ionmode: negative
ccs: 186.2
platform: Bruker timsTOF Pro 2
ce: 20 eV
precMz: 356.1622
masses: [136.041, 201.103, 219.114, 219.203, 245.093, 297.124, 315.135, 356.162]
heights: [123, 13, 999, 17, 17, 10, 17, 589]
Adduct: [M-H]-
Formula: C19H23N3O4
Fragments: 219.114 C12H15N2O2-, 136.041 C7H6NO2-
Smiles: Cc1noc(C)c1CC(=O)Nc1ccccc1C(=O)NCC1CCCO1
Name: 2-[2-(3,5-dimethyl-1,2-oxazol-4-yl)acetamido]-N-[(oxolan-2-yl)methyl]benzamide
